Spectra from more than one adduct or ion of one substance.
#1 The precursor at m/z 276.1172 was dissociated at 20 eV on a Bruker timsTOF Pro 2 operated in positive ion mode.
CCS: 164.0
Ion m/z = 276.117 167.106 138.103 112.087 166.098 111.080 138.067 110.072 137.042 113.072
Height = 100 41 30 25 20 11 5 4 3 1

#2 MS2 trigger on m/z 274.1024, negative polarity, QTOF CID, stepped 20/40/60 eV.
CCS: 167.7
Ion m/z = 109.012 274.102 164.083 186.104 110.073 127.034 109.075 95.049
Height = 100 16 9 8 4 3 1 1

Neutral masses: 275.1099 from 276.1172 as [M+H]+; 275.1097 from 274.1024 as [M-H]-.
Q: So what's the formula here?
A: C14H17N3OS
Q: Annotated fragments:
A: from the [M+H]+ precursor, 167.106 C8H13N3O+, 166.098 C8H12N3O+, 138.103 C7H12N3+, 138.067 C6H8N3O+, 112.087 C5H10N3+
Q: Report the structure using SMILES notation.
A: Cc1cc(NC(=O)C(C)Sc2ccccc2)n(C)n1
